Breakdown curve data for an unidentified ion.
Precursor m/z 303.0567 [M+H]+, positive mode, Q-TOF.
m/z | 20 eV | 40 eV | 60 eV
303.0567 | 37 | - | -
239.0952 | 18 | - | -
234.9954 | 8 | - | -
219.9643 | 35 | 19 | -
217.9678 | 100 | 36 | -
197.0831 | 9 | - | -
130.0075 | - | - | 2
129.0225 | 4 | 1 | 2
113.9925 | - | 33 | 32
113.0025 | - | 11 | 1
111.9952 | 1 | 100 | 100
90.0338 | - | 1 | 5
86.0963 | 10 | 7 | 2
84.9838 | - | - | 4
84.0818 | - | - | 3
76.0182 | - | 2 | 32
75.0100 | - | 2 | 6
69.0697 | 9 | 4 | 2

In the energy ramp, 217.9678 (C7H5ClNO3S+) starts as the base peak and 111.9952 (C5H3ClN+) ends as it.
Q: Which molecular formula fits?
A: C12H15ClN2O3S
Q: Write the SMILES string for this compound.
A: S(=O)(=O)(CC(=O)NC(C)C1CC1)c1ncccc1Cl
